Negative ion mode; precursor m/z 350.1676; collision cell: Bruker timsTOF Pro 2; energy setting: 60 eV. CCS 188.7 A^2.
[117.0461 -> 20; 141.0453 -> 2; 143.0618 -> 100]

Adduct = [M-H]-
Neutral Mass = 351.1747
Candidate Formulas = C21H22FN3O (+0.5 ppm), C19H27FNO2P (-4.2 ppm), C13H21N9O3 (-5.3 ppm), C15H27ClFN3O3 (+6.8 ppm); 41 CHNOPSFCl formulas within 10 ppm
Formula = C21H22FN3O
Smiles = c12ccccc1nc(C(C)NC(=O)C1(c3ccc(F)cc3)CCCC1)[nH]2
